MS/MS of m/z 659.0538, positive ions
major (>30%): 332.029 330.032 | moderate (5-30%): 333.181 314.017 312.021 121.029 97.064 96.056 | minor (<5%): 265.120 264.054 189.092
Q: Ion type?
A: [2M+H]+
Q: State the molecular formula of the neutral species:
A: C12H12ClN3O4S
Q: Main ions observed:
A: 96.056 C4H6N3+
Q: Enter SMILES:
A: Cc1c(Cl)cc(S(=O)(=O)Nc2ccn(C)n2)cc1C(=O)O
Q: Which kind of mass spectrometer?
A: Bruker timsTOF Pro 2
Q: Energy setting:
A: stepped 20/40/60 eV
Q: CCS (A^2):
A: 236.5
